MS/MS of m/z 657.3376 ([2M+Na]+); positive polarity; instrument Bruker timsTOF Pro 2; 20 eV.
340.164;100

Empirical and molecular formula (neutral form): C17H23N3O3
Calculated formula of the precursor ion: C34H46N6NaO6+
